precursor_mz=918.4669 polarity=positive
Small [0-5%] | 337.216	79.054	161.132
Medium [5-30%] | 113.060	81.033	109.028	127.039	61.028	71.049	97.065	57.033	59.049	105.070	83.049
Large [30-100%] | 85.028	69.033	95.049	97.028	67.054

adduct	[M+NH4]+
formula	C44H68O19
smiles	COC1CC(OC2CCC3(C)C(CCC4C3CCC3(C)C(C5=CC(=O)OC5)C(OC(C)=O)CC43O)C2)OC(C)C1OC1OC(COC2OC(CO)C(O)C(O)C2O)C(O)C(O)C1O
name	challenge-055
instrument	Orbitrap ID-X
collision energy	NCE 60
